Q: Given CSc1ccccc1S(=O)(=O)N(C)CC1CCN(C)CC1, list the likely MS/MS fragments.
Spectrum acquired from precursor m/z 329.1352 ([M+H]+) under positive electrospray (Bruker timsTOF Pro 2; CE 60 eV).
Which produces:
ms2 = [(69.070, 5), (70.066, 8), (82.065, 17), (83.073, 13), (84.081, 12), (94.067, 2), (96.081, 5), (98.097, 32), (110.097, 9), (112.113, 100)]
CCS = 169.5
